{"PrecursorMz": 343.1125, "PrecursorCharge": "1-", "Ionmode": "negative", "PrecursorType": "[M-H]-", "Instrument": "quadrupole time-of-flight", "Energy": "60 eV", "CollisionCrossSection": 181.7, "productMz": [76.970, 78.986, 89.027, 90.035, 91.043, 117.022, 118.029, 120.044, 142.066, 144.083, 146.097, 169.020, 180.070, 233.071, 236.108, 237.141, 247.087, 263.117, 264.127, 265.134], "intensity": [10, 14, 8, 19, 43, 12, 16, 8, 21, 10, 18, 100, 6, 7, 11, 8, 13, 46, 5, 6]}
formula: C18H20N2O3S
groups: amide, aniline nitrogen, sulfonamide, benzene ring
name: N-[3-(4-methyl-1,2,3,4-tetrahydroquinoline-1-carbonyl)phenyl]methanesulfonamide
smiles: CC1CCN(C(=O)c2cccc(NS(C)(=O)=O)c2)c2ccccc21
